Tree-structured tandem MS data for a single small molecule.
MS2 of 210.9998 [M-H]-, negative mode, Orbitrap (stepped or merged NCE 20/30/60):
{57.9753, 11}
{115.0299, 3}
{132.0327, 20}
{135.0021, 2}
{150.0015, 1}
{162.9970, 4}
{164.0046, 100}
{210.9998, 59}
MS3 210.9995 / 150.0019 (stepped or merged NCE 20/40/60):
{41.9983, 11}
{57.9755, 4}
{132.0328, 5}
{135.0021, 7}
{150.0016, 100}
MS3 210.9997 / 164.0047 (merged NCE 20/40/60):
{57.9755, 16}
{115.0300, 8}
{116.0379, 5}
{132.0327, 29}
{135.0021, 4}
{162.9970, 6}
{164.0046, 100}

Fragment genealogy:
C8H7N2OS2-, minus CH3NS gives C7H4NOS-
C8H7N2OS2-, minus CH3S gives C7H4N2OS-
1. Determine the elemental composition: C8H8N2OS2
2. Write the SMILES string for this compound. CSC1=N[S+]([O-])c2ccccc2N1
